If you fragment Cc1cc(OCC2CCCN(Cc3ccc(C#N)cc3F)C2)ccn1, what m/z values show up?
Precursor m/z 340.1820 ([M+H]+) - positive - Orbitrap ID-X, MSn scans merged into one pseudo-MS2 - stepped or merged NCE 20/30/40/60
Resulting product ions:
Peak|Peak m/z|intensity %
1|55.054|3
2|57.013|9
3|81.013|4
4|83.029|3
5|107.029|24
6|134.040|94
7|177.082|34
8|231.129|100
9|340.181|13
